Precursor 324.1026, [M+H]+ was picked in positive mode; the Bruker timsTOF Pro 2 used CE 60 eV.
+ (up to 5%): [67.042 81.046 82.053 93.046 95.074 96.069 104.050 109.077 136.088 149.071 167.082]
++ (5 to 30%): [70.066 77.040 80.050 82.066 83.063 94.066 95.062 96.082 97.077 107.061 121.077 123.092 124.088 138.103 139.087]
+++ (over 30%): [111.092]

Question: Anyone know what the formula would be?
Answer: C14H17N3O4S
Question: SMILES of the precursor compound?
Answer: c1(C)c(C(NS(=O)(=O)c2ccccc2)C(=O)O)c(C)nn1C
